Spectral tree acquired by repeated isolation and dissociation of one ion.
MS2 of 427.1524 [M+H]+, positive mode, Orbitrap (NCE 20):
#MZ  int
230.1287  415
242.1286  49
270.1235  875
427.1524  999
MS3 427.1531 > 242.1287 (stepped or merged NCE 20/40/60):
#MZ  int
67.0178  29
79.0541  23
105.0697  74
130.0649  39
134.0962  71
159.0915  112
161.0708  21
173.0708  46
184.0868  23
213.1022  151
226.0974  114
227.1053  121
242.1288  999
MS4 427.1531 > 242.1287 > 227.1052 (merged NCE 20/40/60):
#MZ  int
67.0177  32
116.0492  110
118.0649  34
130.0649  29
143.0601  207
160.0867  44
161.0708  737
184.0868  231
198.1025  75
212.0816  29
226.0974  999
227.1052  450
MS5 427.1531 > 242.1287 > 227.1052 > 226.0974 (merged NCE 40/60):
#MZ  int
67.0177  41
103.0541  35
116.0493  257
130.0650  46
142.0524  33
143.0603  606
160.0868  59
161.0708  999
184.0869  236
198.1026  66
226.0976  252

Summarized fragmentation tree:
C22H24ClN4O3+ -(C8H8ClNO2)-> C14H16N3O+ -(CH3)-> C13H13N3O+ -(H)-> C13H12N3O+
Q: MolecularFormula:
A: C22H23ClN4O3
Q: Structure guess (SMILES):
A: c1(Cl)cc(NC(=O)Cn2c(Nc3cc(C)cc(C)c3)nc(C)cc2=O)ccc1OC
